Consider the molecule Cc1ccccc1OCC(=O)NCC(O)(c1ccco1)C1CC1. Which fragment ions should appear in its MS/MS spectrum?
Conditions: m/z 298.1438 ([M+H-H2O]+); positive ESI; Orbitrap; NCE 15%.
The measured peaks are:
{81.0334, 6} <C5H5O+>;
{105.0698, 15} <C8H9+>;
{120.0807, 6} <C8H10N+>;
{121.0647, 67} <C8H9O+>;
{122.0963, 12} <C8H12N+>;
{132.0807, 10} <C9H10N+>;
{133.0647, 85} <C9H9O+>;
{134.0963, 41} <C9H12N+>;
{148.0755, 9} <C9H10NO+>;
{150.0913, 42} <C9H12NO+>;
{162.0913, 100} <C10H12NO+>;
{163.0990, 7} <C10H13NO+>;
{166.0862, 6} <C9H12NO2+>;
{190.0861, 7} <C11H12NO2+>;
{191.0940, 24} <C11H13NO2+>;
{242.1540, 10} <C16H20NO+>;
{270.1490, 48} <C17H20NO2+>;
{280.1335, 9} <C18H18NO2+>;
{298.1438, 70} <C18H20NO3+>
